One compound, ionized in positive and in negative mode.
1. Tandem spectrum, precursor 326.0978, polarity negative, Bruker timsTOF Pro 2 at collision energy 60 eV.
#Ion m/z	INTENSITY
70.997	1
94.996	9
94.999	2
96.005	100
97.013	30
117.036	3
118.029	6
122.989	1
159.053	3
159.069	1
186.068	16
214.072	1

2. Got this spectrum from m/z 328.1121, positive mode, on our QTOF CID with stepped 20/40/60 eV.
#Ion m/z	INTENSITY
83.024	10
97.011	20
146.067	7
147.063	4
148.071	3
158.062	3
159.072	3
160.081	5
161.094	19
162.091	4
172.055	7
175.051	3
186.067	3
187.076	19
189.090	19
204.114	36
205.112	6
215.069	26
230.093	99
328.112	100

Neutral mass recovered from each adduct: 327.1051 from 326.0978 as [M-H]-, 327.1048 from 328.1121 as [M+H]+.
Question: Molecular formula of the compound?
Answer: C17H17N3O2S
Question: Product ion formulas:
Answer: from the [M-H]- precursor, 186.068 C10H8N3O-; 97.013 C5H5S-; 96.005 C5H4S-; 94.996 C5H3S-
Question: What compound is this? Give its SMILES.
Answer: c1c(OC)cccc1-c1cc(NC(=O)Cc2cccs2)n(C)n1
Question: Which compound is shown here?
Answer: N-[3-(3-methoxyphenyl)-1-methyl-1H-pyrazol-5-yl]-2-(thiophen-2-yl)acetamide
